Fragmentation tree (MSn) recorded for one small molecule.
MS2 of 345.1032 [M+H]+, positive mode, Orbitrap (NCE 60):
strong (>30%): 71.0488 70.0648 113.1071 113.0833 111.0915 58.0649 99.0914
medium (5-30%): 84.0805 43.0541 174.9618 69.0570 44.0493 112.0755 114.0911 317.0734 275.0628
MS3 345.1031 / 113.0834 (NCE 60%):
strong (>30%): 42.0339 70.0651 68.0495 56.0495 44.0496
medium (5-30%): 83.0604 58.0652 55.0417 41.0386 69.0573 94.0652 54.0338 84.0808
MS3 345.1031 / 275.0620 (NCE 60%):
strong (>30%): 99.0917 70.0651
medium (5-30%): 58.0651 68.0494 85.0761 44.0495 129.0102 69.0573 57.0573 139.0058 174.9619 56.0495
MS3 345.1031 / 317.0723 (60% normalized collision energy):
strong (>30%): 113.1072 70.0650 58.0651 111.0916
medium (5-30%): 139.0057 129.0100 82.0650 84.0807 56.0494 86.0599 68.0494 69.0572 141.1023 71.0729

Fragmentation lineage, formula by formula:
C15H22ClN2O3S+, minus C9H11ClNO2S gives C6H11NO+
C15H22ClN2O3S+, minus C4H6O gives C11H16ClN2O2S+
C15H22ClN2O3S+, minus C2H4 gives C13H18ClN2O3S+
Empirical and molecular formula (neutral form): C15H21ClN2O3S. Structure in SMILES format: O=S(=O)(c1cccc(Cl)c1)N1CCCN(C2CCOC2)CC1.
